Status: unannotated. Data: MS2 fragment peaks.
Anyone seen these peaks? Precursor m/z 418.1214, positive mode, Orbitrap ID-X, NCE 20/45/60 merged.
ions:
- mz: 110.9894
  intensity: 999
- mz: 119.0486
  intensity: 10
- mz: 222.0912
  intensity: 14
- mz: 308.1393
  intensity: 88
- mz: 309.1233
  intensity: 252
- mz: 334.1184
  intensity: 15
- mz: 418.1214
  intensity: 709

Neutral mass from [M+H]+: 418.1214 - 1.0073 = 417.1141 Da.
Elemental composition C23H19N3O3S (-1.4 ppm, RDBE 16), picked from 101 formulas within 5 ppm.
Product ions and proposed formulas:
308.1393 C18H18N3O2+, loss of C5H2OS
110.9894 C5H3OS+, loss of C18H17N3O2
Substructure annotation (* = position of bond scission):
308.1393 *Nc1c(-c2ccc(OC)cc2)c(=O)c(C)nn1-c1ccccc1
110.9894 *C(=O)c1cccs1
With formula C23H19N3O3S, the structure that explains the spectrum is COc1ccc(-c2c(NC(=O)c3cccs3)n(-c3ccccc3)nc(C)c2=O)cc1.
